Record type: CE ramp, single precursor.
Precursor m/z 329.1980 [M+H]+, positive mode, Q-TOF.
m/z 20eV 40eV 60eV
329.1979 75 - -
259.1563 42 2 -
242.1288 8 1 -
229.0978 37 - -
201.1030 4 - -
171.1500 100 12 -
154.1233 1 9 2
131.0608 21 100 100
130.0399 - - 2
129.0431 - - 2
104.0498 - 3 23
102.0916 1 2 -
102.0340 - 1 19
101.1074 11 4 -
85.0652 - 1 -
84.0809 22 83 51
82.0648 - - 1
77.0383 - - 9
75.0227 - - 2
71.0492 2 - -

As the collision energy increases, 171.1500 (C9H19N2O+) gives way to 131.0608 (C8H7N2+) as the dominant ion.
Assign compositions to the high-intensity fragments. 259.1563 C14H19N4O+; 171.1500 C9H19N2O+; 131.0608 C8H7N2+; 104.0498 C7H6N+; 102.0340 C7H4N+; 101.1074 C5H13N2+; 84.0809 C5H10N+. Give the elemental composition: C18H24N4O2. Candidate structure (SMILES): O=C(NC1CCCN(C(=O)CNc2ccc(C#N)cc2)C1)C(C)C.
